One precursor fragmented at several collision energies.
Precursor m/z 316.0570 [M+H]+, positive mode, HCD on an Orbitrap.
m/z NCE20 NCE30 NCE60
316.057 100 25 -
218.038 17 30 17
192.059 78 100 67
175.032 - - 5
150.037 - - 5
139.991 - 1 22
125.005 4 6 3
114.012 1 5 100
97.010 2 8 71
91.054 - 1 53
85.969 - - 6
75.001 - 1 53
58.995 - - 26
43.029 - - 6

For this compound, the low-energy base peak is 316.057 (C15H14N3OS2+) and the high-energy base peak is 114.012 (C3H4N3S+).
fragments: 218.038 C10H8N3OS+, 192.059 C9H10N3S+, 139.991 C4H2N3OS+, 114.012 C3H4N3S+, 97.010 C5H5S+, 91.054 C7H7+
formula: C15H13N3OS2
smiles: O=C(Cc1cccs1)Nc1nnc(Cc2ccccc2)s1
